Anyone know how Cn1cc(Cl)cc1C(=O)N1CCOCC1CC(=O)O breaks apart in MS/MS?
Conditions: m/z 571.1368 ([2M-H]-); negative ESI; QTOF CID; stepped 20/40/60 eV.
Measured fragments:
x=114.011 y=71
x=183.033 y=33
x=241.075 y=419
x=285.065 y=1000
CCS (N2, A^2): 220.6
